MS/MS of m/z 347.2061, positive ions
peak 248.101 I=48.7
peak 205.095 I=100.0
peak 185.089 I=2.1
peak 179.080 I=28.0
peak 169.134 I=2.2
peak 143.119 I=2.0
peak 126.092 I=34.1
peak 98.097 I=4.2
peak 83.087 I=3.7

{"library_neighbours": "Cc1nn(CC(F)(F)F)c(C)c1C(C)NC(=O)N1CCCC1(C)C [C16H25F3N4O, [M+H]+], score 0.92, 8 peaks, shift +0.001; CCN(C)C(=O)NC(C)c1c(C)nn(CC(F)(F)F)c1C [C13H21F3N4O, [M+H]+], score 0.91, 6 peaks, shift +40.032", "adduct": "[M+H]+", "candidate_formulas": "C16H25F3N4O (+2.2 ppm), C21H30O2S (+6.3 ppm), C15H27FN4O4 (-8.1 ppm); 30 CHNOPSFCl formulas within 10 ppm", "formula": "C16H25F3N4O", "groups": "urea; pyrazole; trifluoromethyl", "smiles": "Cc1nn(CC(F)(F)F)c(C)c1C(C)NC(=O)N1CCCCCC1", "instrument": "Bruker timsTOF Pro 2", "collision_energy": "40 eV", "ccs": "182.0"}
